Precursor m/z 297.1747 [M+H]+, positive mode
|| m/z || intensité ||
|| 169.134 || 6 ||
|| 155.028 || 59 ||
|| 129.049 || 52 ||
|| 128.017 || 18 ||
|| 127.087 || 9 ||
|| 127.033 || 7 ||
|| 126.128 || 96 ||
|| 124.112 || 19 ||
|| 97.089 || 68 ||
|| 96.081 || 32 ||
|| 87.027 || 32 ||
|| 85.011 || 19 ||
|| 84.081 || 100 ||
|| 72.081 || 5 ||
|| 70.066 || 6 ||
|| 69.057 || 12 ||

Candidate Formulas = C14H24N4OS (+1.2 ppm), C9H19F3N8 (-3.6 ppm), C13H29ClN2OS (-5.0 ppm); 17 CHNOPSFCl formulas within 10 ppm
Formula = C14H24N4OS
Name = 1-(4,5-dimethyl-1,3-thiazol-2-yl)-3-[1-(pyrrolidin-1-yl)butan-2-yl]urea
Smiles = C1CCN(CC(CC)NC(=O)Nc2nc(C)c(C)s2)C1
Instrument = Bruker timsTOF Pro 2
Collision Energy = 60 eV
Ccs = 173.2
